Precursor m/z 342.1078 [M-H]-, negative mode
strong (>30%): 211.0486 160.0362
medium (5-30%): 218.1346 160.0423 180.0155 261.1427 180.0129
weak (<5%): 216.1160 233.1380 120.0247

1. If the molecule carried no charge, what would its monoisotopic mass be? 343.1144
2. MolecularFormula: C15H16F3N3O3
3. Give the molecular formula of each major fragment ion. 211.0486 C10H6F3N2-
4. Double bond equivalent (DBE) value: 8
5. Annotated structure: C(F)(F)(F)c1cccc(-n2ccc(C(=O)NC(CO)COC)n2)c1
6. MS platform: Bruker timsTOF Pro 2
7. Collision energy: stepped 20/40/60 eV
8. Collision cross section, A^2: 184.6
